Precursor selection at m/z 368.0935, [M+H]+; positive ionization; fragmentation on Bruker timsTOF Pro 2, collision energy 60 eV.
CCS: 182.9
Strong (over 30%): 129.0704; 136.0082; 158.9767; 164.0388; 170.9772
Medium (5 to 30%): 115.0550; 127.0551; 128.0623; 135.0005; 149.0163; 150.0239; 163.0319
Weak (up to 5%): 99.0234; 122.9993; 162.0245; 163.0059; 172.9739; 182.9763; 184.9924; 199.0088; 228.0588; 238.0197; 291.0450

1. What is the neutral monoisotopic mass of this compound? 367.0854
2. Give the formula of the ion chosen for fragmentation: C17H20Cl2N3O2+
3. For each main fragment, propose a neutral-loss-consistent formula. 170.9772 C8H5Cl2+; 164.0388 C10H9Cl+; 158.9767 C7H5Cl2+; 150.0239 C9H7Cl+; 136.0082 C8H5Cl+; 135.0005 C8H4Cl+; 129.0704 C10H9+; 128.0623 C10H8+
4. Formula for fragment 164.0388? C10H9Cl+
5. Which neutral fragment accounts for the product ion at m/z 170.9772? C9H15N3O2
6. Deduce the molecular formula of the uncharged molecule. C17H19Cl2N3O2
7. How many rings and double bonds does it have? 9
8. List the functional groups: amide; benzene ring; aryl chloride
9. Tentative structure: CC(=O)NC(C)(C)c1noc(C2(c3ccc(Cl)c(Cl)c3)CCC2)n1
